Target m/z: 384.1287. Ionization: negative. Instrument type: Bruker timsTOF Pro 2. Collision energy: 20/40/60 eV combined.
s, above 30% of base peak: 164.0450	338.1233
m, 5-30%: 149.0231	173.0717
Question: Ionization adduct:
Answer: [M+HCOO]-
Question: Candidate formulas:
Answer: C15H16F3N5O (-0.6 ppm), C11H23FN5O2PS (+3.2 ppm), C16H25Cl2F2N (-8.0 ppm); 50 CHNOPSFCl formulas within 10 ppm
Question: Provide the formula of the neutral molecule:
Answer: C15H16F3N5O
Question: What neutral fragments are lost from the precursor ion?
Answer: CH2O2 (formic acid from the adduct) to 338.1233
Question: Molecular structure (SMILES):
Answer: Cn1cc(NC(=O)NC2CCCc3cccnc32)c(C(F)(F)F)n1
